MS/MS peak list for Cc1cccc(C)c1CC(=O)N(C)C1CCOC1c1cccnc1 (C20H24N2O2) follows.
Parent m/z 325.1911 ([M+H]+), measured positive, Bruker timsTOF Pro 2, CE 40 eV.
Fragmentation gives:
strong (>30%): 148.0763 [C9H10NO+]
medium (5-30%): 119.0864 [C9H11+] 130.0658 [C9H8N+] 131.0497 [C9H7O+] 161.1082 [C10H13N2+] 179.1188 [C10H15N2O+]
weak (<5%): 121.0658 [C8H9O+]
Collision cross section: 168.7
